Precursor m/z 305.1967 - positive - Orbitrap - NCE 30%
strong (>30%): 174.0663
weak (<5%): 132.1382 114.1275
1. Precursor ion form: [M+H]+
2. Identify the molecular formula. C16H24N4O2
3. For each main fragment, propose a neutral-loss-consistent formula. 174.0663 C9H8N3O+
4. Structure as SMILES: CCCN(CC(C)(C)O)C(=O)Nc1ccn2cc(C)nc2c1
